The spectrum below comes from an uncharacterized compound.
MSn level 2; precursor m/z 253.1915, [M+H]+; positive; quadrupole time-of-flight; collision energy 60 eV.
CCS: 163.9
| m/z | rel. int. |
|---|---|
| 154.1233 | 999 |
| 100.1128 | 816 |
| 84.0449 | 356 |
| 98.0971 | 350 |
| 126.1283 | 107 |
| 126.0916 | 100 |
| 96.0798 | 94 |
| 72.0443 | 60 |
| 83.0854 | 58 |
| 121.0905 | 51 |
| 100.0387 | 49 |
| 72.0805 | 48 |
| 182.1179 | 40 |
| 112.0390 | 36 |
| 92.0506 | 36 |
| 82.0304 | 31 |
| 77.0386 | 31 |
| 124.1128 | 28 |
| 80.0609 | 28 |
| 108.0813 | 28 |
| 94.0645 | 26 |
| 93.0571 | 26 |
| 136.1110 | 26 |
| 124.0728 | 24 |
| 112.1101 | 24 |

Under [M+H]+, neutral M equals 253.1915 - 1.0073 = 252.1842 Da.
10 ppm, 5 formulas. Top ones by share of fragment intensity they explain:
C7H24N8S -1.0 ppm, 40%
C14H24N2O2 +1.8 ppm, 96%
C11H25FN2O3 -2.8 ppm, 28%
C7H21FN8O +7.9 ppm, 44%
Annotation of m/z 154.1233 as C9H16NO+ requires C14H24N2O2; C7H21FN8O cannot supply it.
Fragment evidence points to C14H24N2O2; deviation +1.8 ppm, 4 rings plus double bonds.
Fragment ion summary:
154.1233 C9H16NO+, loss of C5H9NO
126.1283 C8H16N+, loss of C6H9NO2
126.0916 C7H12NO+, loss of C7H13NO
100.1128 C6H14N+, loss of C8H11NO2
98.0971 C6H12N+, loss of C8H13NO2
96.0798 C6H10N+, loss of C8H15NO2
84.0449 C4H6NO+, loss of C10H19NO
83.0854 C6H11+, loss of C8H14N2O2
72.0443 C3H6NO+, loss of C11H19NO
Proposed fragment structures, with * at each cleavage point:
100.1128 *N1CCC(C)(C)C1
98.0971 *N1CCC(C)(C)C1
96.0798 *N1CCC(C)(C)C1
83.0854 *CCC(C)(C)C*
Compound: CC(C)N1CC(C(=O)N2CCC(C)(C)C2)CC1=O; Formula: C14H24N2O2
